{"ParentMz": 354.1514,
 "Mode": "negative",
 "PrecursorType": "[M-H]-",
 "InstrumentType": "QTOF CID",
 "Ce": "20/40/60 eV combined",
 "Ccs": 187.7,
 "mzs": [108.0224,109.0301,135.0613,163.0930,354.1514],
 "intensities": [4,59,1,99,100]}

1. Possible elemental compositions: C15H30ClNO4S (+0.8 ppm), C21H22FNO3 (+0.9 ppm), C10H22FN7O6 (-8.1 ppm); 54 CHNOPSFCl formulas within 10 ppm
2. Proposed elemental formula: C21H22FNO3
3. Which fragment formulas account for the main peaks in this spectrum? 163.0930 C11H12F-; 109.0301 C6H5O2-
4. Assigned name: N-[(2,3-dihydro-1,4-benzodioxin-2-yl)methyl]-1-(3-fluorophenyl)cyclopentane-1-carboxamide
5. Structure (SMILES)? c12ccccc1OCC(CNC(=O)C1(c3cccc(F)c3)CCCC1)O2
